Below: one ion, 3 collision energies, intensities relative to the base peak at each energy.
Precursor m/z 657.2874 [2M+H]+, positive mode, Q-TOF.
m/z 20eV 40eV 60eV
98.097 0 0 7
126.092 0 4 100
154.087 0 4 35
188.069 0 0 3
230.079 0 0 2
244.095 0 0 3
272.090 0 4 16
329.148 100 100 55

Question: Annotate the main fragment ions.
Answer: 154.087 C8H12NO2+; 126.092 C7H12NO+
Question: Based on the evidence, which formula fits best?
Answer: C16H19F3N2O2
Question: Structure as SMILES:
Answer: CCN1CC(C(=O)Nc2ccc(C)c(C(F)(F)F)c2)CCC1=O
